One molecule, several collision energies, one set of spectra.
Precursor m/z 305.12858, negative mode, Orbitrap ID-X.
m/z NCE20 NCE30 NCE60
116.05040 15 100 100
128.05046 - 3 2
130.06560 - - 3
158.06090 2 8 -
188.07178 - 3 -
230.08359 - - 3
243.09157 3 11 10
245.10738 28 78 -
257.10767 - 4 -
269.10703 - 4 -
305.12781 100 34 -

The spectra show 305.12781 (C19H17N2O2-) as the strongest signal at low energy, with 116.05040 (C8H6N-) taking its place at high energy.
Question: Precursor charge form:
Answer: [M-H]-
Question: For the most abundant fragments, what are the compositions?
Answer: 245.10738 C17H13N2-; 243.09157 C17H11N2-; 116.05040 C8H6N-
Question: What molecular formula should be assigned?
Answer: C19H18N2O2
Question: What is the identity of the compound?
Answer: Fusarindole B
Question: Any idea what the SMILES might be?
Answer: c1ccc2[nH]cc(C(c3c[nH]c4ccccc34)C(O)CO)c2c1
